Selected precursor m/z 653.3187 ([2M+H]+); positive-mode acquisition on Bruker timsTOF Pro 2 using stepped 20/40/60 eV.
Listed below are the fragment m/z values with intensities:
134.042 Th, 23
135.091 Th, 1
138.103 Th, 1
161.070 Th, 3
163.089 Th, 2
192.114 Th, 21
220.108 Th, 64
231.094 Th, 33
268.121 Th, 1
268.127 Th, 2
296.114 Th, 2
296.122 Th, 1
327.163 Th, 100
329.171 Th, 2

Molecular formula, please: C15H20F2N4O2
Which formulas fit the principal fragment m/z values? 327.163 C15H21F2N4O2+; 231.094 C10H13F2N2O2+; 220.108 C11H14N3O2+
Suggested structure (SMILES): Cc1c(C2C(C(=O)N3CCC(F)(F)C3)CC(=O)N2C)cnn1C
